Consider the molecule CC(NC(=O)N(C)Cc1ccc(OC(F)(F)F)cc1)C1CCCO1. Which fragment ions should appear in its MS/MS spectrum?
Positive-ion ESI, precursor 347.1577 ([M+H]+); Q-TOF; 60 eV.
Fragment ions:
>30% | 175.0369	109.0455
5-30% | 68.9963
<5% | 127.0364	83.0303
